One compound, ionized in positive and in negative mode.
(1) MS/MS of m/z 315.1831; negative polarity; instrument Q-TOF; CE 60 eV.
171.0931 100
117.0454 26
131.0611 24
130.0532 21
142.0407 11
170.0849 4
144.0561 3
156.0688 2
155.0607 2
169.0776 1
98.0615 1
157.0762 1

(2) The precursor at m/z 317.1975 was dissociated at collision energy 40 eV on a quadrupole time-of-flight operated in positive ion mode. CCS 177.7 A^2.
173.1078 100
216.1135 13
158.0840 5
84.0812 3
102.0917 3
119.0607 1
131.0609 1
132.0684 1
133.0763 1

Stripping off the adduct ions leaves 316.1904 from 315.1831 as [M-H]-, 316.1902 from 317.1975 as [M+H]+.
Question: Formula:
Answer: C17H24N4O2
Question: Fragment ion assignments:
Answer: from the [M+H]+ precursor, 216.1135 C12H14N3O+, 173.1078 C11H13N2+, 158.0840 C10H10N2+, 84.0812 C5H10N+
Question: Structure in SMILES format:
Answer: CC(C)C(NC(=O)N1CCCC(O)C1)c1nc2ccccc2[nH]1
Question: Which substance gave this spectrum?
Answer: N-[1-(1H-1,3-benzodiazol-2-yl)-2-methylpropyl]-3-hydroxypiperidine-1-carboxamide
